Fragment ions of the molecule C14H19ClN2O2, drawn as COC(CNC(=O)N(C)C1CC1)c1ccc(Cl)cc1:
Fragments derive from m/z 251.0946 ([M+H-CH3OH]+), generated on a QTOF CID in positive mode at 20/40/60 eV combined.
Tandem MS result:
# +++, above 30% of base peak
98.0603 / 72.0809
# ++, 5-30%
251.0948 / 125.0157 / 117.0578 / 70.0654
# +, below 5%
102.0466
CCS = 157.4
